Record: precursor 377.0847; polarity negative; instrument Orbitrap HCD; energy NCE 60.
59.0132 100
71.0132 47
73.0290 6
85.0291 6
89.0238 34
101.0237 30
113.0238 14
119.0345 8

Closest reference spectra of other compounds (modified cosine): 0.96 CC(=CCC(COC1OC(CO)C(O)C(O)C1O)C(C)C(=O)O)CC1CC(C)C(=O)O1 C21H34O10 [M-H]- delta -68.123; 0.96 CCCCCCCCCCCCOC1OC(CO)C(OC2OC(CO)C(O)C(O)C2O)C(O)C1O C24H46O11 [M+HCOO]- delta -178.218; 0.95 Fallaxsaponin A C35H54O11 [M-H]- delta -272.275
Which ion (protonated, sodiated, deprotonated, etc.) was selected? [M+Cl]-
Neutral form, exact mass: 342.1162
Formula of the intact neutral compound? C12H22O11
Any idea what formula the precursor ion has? C12H22ClO11-
Identified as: 6-O-alpha-D-glucopyranosyl-beta-D-fructofuranose
Please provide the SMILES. C(O)C1OC(OCC2OC(O)(CO)C(O)C2O)C(O)C(O)C1O
